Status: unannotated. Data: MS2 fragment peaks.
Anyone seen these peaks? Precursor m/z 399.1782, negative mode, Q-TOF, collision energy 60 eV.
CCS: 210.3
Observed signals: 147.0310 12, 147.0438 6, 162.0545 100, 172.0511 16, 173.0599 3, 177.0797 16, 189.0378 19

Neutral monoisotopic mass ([M-H]-): 399.1782 + 1.0073 = 400.1855 Da
Taking C19H24N6O4 from the 102 candidates at 10 ppm (-1.1 ppm error, RDBE 11).
Candidate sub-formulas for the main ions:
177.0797 C8H9N4O-, loss of C11H14N2O3
172.0511 C9H6N3O-, loss of C10H17N3O3
162.0545 C9H8NO2-, loss of C10H15N5O2
Fragment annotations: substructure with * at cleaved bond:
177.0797 *Nc1ccc2c(n1)n(C)c(=O)n2C
Everything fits c12ccc(NC(=O)CCC(=O)N3CCN4C(=O)CCC4C3)nc1n(C)c(=O)n2C, a C19H24N6O4 molecule.
